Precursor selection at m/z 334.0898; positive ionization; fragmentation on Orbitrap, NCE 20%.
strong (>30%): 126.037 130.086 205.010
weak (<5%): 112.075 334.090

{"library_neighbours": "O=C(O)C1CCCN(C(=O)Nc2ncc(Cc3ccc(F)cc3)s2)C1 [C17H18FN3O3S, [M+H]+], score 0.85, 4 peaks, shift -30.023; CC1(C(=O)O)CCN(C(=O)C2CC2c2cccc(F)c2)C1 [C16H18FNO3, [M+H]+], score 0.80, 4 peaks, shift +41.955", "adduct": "[M+H]+", "formula": "C12H19N3O4S2", "smiles": "Cc1csc(C(C)NS(=O)(=O)N2CCCC(C(=O)O)C2)n1"}
